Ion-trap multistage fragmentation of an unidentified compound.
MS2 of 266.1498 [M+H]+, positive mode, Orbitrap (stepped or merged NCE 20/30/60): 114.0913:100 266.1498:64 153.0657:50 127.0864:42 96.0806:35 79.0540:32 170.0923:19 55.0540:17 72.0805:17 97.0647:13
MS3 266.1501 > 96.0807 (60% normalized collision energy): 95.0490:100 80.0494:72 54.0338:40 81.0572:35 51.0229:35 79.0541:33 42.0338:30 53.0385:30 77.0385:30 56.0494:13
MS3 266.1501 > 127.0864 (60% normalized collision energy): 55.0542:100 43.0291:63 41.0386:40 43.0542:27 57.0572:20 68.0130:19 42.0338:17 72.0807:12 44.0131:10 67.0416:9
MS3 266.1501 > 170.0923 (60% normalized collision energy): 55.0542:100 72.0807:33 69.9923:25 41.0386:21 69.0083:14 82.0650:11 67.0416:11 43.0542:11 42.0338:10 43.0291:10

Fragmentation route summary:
C13H20N3O3+ -(C7H10N2O3)-> C6H10N+
C13H20N3O3+ -(C7H9NO2)-> C6H11N2O+
C13H20N3O3+ -(C6H8O)-> C7H12N3O2+
Q: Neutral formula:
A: C13H19N3O3
Q: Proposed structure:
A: C1CC2CC(NC(=O)Nc3cc(C(C)C)on3)C1O2
